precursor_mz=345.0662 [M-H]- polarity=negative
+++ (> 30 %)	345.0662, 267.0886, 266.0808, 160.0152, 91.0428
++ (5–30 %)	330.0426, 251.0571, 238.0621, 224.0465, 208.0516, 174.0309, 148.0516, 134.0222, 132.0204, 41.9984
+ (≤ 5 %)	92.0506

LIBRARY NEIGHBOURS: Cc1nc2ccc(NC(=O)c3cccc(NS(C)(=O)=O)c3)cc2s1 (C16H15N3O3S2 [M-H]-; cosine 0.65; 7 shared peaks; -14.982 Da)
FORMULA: C15H14N4O4S
FRAGMENTS: 267.0886 C14H11N4O2-, 266.0808 C14H10N4O2-, 238.0621 C13H8N3O2-, 160.0152 C7H2N3O2-, 91.0428 C6H5N-
RDBE: 11
SMILES: Cc1noc2ncc(NC(=O)c3cccc(NS(C)(=O)=O)c3)cc12
INSTRUMENT: Orbitrap ID-X, MSn scans merged into one pseudo-MS2
COLLISION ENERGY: merged NCE 20/30/40/45/60
